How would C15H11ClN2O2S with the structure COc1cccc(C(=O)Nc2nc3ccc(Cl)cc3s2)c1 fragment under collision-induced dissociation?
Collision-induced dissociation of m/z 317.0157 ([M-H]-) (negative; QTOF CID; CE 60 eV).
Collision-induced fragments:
strong (>30%): 181.9716 [C7H3ClN2S-]
medium (5-30%): 257.9787 118.9833 145.9947 [C7H2N2S-]
weak (<5%): 222.0009 183.9643
Collision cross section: 173.5
